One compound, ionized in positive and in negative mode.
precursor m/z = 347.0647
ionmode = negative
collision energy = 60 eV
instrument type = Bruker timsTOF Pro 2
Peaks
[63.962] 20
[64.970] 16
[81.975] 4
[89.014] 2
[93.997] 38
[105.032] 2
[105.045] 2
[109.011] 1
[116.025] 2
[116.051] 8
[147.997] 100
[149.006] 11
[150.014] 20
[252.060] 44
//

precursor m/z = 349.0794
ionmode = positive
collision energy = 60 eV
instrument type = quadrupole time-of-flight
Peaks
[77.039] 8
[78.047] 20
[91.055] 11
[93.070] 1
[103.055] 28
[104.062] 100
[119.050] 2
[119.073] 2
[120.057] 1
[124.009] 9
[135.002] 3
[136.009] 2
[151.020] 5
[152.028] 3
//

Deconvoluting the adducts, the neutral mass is 348.0720 from 347.0647 as [M-H]-; 348.0721 from 349.0794 as [M+H]+.
Question: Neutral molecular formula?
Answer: C15H16N4O2S2
Question: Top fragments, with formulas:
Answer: from the [M-H]- precursor, 252.060 C14H10N3S-, 150.014 C6H4N3S-, 147.997 C6H2N3S-, 93.997 CH4NO2S-, 63.962 O2S-
Question: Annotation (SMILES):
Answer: c1cc2ncnc(NCc3ccc(CS(=O)(=O)NC)cc3)c2s1
